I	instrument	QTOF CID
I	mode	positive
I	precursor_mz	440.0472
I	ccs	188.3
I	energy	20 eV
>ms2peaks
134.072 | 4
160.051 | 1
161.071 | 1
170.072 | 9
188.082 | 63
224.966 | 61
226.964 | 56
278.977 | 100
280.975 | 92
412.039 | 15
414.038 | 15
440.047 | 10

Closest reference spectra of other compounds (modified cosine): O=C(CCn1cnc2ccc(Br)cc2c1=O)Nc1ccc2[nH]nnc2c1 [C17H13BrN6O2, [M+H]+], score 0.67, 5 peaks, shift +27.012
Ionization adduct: [M+H]+
Exact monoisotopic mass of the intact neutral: 439.0392
Formula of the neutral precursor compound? C18H14BrN7O2
Identify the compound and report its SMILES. O=C(CCn1cnc2ccc(Br)cc2c1=O)Nc1cccc(-n2cnnn2)c1
